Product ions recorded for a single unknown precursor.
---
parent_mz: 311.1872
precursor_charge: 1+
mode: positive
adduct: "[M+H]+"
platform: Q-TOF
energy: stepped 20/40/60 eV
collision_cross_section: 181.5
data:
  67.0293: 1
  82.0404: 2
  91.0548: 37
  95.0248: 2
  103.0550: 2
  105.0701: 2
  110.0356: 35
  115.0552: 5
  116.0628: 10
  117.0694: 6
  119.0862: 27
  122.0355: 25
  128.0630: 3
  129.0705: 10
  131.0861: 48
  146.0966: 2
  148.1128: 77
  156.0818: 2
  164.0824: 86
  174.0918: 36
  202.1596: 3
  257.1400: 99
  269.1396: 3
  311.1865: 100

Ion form [M+H]+; neutral M computed as 311.1872 - 1.0073 = 310.1799.
Entry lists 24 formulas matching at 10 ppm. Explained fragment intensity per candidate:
C18H22N4O +1.8 ppm, 99%
C15H23FN4O2 -1.9 ppm, 80%
C8H20F2N10O +3.1 ppm, 63%
C11H19FN10 +6.8 ppm, 88%
C15H26N4OS -9.1 ppm, 79%
Unlike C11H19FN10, C18H22N4O can explain m/z 110.0356, namely as C4H4N3O+.
Note: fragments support C18H22N4O best. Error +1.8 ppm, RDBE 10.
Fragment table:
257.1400 C14H17N4O+, loss of C4H6
174.0918 C11H12NO+, loss of C7H11N3
164.0824 C8H10N3O+, loss of C10H13N
148.1128 C10H14N+, loss of C8H9N3O
131.0861 C10H11+, loss of C8H12N4O
110.0356 C4H4N3O+, loss of C14H19N
91.0548 C7H7+, loss of C11H16N4O; benzyl/tropylium
Substructures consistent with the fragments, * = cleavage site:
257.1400 *n1cc(NC(=O)N2CCc3ccccc3CC2)cn1
174.0918 *C(=O)N1CCc2ccccc2CC1
164.0824 *C(=O)Nc1cnn(CC2CC2)c1
148.1128 *N1CCc2ccccc2CC1
Hit: N-[1-(cyclopropylmethyl)-1H-pyrazol-4-yl]-2,3,4,5-tetrahydro-1H-3-benzazepine-3-carboxamide, C18H22N4O, O=C(Nc1cnn(CC2CC2)c1)N1CCc2ccccc2CC1
